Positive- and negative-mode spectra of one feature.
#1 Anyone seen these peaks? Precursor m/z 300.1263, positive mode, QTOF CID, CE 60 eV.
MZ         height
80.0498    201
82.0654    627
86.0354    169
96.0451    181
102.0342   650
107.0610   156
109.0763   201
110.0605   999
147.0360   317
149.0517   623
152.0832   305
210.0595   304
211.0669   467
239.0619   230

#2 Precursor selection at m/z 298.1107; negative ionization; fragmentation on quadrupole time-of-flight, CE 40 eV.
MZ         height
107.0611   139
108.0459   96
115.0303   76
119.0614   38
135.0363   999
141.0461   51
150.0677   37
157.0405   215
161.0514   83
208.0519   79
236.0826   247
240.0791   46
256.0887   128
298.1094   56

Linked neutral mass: 299.1190 from 300.1263 as [M+H]+; 299.1180 from 298.1107 as [M-H]-
Elemental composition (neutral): C15H14FN5O. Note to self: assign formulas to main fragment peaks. from the [M+H]+ precursor, 239.0619 C14H8FN2O+; 152.0832 C7H10N3O+; 149.0517 C8H6FN2+; 147.0360 C8H4FN2+; 102.0342 C7H4N+. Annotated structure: N#Cc1ccc(N2CCC(c3cc(O)nc(N)n3)C2)c(F)c1.
